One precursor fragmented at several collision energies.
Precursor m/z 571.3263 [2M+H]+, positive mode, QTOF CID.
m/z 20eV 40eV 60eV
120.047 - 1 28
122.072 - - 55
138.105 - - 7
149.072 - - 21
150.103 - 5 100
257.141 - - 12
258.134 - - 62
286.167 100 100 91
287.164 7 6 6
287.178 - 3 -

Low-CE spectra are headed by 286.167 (C15H20N5O+); high-CE spectra are headed by 150.103 (C8H12N3+).
Question: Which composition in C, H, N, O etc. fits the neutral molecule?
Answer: C15H19N5O
Question: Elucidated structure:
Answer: n1nc(C2CCC2)n(C)c1CNC(=O)c1cncc(C)c1
